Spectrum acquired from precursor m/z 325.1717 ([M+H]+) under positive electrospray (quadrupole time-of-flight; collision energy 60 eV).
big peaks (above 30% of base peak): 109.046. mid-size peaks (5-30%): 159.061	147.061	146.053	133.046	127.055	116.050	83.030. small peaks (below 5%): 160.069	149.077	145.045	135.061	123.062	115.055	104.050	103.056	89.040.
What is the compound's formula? C20H21FN2O. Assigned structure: N#Cc1ccc(CNCC2(c3ccc(F)cc3)CCOCC2)cc1.
